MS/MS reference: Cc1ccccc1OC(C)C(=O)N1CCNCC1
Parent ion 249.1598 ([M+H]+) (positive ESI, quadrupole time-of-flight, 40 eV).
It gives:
{"peak_mz": [135.081,117.071,115.055,113.108,107.086,107.050,105.070,98.061,91.055,87.092,86.084,85.076,84.081,79.055], "I": [33,6,4,20,12,7,3,5,100,10,10,32,6,2]}
